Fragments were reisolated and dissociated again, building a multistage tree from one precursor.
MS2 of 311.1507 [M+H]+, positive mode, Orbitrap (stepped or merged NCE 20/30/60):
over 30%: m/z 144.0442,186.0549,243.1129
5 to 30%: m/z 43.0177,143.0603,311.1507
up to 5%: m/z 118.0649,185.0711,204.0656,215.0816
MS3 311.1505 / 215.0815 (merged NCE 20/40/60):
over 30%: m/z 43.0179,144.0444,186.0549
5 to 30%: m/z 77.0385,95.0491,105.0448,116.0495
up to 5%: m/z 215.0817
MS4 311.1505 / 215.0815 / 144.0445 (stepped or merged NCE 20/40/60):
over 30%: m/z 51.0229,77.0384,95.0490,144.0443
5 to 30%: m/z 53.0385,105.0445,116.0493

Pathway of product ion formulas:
C17H19N4O2+, minus C5H8N2 gives C12H11N2O2+, minus C3H5NO gives C9H6NO+
FORMULA: C17H18N4O2
SMILES: Cc1onc(-c2ccccc2)c1C(=O)NCCCn1ccnc1
